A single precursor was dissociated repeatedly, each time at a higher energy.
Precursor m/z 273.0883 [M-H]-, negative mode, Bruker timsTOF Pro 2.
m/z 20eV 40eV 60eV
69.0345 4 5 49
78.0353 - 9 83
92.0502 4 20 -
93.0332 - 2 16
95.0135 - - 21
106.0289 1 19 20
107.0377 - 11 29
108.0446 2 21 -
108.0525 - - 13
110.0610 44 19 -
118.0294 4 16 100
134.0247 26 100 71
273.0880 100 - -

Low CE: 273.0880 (C14H13N2O4-) most intense. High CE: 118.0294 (C7H4NO-) most intense.
1. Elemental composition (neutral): C14H14N2O4
2. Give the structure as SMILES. Cc1noc(C)c1CC(=O)Nc1ccc2c(c1)OCO2
